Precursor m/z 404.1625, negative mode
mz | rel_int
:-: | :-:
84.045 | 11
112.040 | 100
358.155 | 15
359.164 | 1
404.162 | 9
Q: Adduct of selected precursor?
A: [M+HCOO]-
Q: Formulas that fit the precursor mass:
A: C19H22FN3O3 (-0.6 ppm), C14H22F5N3O2 (+3.0 ppm), C13H28Cl2FN5O (-3.3 ppm), C14H25N5O4S (+4.4 ppm), C11H21N9O5 (-6.3 ppm); 65 CHNOPSFCl formulas within 10 ppm
Q: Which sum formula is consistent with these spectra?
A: C19H22FN3O3
Q: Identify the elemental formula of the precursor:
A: C20H23FN3O5-
Q: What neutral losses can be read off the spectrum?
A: CH2O2 (formic acid from the adduct) to 358.155
Q: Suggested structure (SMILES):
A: CNC(=O)C1CC(=O)N(C2CN(C(=O)C3(c4ccc(F)cc4)CC3)C2)C1
Q: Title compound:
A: 1-{1-[1-(4-fluorophenyl)cyclopropanecarbonyl]azetidin-3-yl}-N-methyl-5-oxopyrrolidine-3-carboxamide
Q: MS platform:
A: Bruker timsTOF Pro 2
Q: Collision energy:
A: stepped 20/40/60 eV
Q: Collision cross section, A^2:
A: 194.6
